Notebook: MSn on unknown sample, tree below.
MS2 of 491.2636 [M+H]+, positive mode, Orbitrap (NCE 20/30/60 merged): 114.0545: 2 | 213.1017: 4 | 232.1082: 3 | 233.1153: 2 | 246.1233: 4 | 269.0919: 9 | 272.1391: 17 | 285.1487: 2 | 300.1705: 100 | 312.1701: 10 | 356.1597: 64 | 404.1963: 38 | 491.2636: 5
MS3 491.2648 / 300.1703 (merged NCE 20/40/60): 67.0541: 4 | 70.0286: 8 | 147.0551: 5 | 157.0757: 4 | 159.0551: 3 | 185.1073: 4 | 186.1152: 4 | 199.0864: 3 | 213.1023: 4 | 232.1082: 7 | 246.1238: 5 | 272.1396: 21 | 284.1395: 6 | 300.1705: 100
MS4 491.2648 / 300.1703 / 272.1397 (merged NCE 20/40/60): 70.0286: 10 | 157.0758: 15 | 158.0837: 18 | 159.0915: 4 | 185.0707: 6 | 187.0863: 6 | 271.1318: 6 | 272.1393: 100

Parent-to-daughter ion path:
C28H35N4O4+, minus C11H13NO2 gives C17H22N3O2+, minus C2H4 gives C15H18N3O2+
{"formula": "C28H34N4O4", "smiles": "CC(C)c1ccc(NC(=O)CN2C(=O)C3CCCCN3c3ccc(C(=O)N4CCOCC4)cc32)cc1"}
